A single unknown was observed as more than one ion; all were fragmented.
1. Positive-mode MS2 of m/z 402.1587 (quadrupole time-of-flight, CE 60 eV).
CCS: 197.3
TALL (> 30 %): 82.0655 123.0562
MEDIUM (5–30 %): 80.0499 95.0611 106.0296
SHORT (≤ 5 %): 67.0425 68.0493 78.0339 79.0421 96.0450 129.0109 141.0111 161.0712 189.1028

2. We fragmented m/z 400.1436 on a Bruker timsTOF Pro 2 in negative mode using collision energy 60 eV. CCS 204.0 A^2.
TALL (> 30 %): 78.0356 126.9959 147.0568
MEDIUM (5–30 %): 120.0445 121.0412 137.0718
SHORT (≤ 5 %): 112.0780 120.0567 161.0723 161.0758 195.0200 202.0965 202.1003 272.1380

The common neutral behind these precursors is 401.1514 from 402.1587 as [M+H]+; 401.1509 from 400.1436 as [M-H]-.
{"formula": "C21H24ClN3O3", "fragments": "from the [M+H]+ precursor, 106.0296 C6H4NO+, 95.0611 C5H7N2+, 82.0655 C5H8N+, 80.0499 C5H6N+, 79.0421 C5H5N+", "smiles": "CC(C)(Oc1ccc(Cl)cc1)C(=O)N1CCC(NC(=O)c2ccncc2)CC1"}
